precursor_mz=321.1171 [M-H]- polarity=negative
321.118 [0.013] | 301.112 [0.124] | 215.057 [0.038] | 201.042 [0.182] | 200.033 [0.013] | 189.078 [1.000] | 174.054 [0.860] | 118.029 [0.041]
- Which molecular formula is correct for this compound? C15H16F2N4O2
- formula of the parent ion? C15H15F2N4O2-
- Assign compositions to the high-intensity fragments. 301.112 C15H14FN4O2-, 215.057 C10H7N4O2-, 201.042 C9H5N4O2-, 189.078 C9H9N4O-
- Tentative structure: C1(C(=O)Nc2nnc(-c3ccccc3OC)[nH]2)CCC(F)(F)C1
- Which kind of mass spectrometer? Bruker timsTOF Pro 2
- Collision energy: 40 eV
- Collision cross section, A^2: 177.8
